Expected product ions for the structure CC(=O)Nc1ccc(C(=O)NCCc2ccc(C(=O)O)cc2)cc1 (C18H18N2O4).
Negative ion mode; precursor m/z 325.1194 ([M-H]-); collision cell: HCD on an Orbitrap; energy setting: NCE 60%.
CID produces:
41.9982	62	CNO-
92.0502	999	C6H6N-
118.0297	40	C7H4NO-
133.0529	161	C8H7NO-
134.0608	107	C8H8NO-
135.0560	448	C7H7N2O-
147.0559	73	C8H7N2O-
177.0667	71	C9H9N2O2-
184.0192	46
189.0663	204	C10H9N2O2-
